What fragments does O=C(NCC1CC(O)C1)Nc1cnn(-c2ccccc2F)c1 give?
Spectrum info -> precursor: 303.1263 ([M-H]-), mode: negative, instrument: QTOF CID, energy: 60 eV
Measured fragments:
148.0439; 1000 | 120.0240; 928 | 95.0304; 759 | 102.0346; 270 | 75.0239; 245 | 100.0180; 191 | 82.0288; 181 | 100.0211; 132
